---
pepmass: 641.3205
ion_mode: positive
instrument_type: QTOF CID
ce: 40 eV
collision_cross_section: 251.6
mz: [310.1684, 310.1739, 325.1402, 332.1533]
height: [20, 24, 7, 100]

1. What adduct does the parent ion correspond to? [2M+Na]+
2. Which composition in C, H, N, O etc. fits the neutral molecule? C16H21F2N3O
3. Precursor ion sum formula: C32H42F4N6NaO2+
